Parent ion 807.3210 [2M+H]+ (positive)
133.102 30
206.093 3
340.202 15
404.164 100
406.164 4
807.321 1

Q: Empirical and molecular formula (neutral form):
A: C20H25N3O4S
Q: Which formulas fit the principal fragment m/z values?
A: 133.102 C10H13+
Q: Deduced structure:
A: Cc1cc(C)c(C)c(S(=O)(=O)N2CCN(C(=O)c3cc[nH]c(=O)c3)CC2)c1C
Q: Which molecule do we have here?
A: 4-[4-(2,3,5,6-tetramethylbenzenesulfonyl)piperazine-1-carbonyl]-1,2-dihydropyridin-2-one
Q: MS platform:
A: Bruker timsTOF Pro 2
Q: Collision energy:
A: stepped 20/40/60 eV
Q: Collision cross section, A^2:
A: 281.4
